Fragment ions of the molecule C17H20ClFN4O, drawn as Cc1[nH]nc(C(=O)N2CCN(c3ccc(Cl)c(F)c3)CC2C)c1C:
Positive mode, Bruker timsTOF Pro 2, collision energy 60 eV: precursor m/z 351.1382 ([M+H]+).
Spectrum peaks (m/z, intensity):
123.0559 (rel. int. 100) | 122.0718 (rel. int. 7) | 95.0605 (rel. int. 3)
Collision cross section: 185.8
